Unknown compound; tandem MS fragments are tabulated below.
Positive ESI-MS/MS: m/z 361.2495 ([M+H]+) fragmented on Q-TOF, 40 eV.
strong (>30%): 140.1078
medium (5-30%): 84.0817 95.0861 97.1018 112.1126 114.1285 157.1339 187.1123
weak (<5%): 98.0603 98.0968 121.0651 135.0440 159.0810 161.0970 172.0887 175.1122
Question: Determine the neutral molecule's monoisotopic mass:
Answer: 360.2413
Question: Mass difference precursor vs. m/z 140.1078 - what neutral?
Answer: C13H19NO2
Question: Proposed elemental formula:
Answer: C21H32N2O3
Question: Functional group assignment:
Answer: methoxy, urea, benzene ring, long alkyl chain
Question: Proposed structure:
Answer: c1ccc(OC)c(C2(CNC(=O)N3CCCCCCC3)CCOCC2)c1
